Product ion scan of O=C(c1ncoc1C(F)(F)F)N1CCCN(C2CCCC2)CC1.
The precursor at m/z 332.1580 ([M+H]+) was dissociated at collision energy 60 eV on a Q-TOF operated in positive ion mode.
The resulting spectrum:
high [30-100%] at m/z 163.996 [C5HF3NO2+].
mid [5-30%] at m/z 113.999, 163.012 [C5H2F3N2O+], 136.001 [C4HF3NO+].
low [0-5%] at m/z 193.023 [C6H4F3N2O2+], 207.039 [C7H6F3N2O2+].
